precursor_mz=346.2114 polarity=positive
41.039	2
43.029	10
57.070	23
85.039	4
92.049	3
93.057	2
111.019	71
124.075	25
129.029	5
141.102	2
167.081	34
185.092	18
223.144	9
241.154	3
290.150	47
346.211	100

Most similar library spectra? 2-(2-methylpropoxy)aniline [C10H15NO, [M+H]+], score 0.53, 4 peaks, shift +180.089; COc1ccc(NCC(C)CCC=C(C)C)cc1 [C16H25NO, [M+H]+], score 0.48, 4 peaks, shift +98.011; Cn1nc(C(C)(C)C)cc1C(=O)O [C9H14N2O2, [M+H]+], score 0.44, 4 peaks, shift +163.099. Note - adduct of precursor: [M+H]+. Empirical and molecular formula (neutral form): C19H27N3O3. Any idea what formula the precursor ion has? C19H28N3O3+. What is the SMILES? COc1cccc(NC(=O)c2cn(CC(C)C)nc2OCC(C)C)c1. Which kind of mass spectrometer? Orbitrap ID-X, MSn scans merged into one pseudo-MS2. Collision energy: merged NCE 15/20/30/40/60.
